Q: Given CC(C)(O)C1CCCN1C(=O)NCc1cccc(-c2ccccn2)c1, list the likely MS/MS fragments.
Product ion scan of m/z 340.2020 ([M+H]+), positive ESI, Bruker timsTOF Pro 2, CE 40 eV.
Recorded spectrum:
strong (>30%): 112.113
medium (5-30%): 168.081 211.087 95.086 84.081
weak (<5%): 97.089 96.081 130.123 167.074
Collision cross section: 175.3
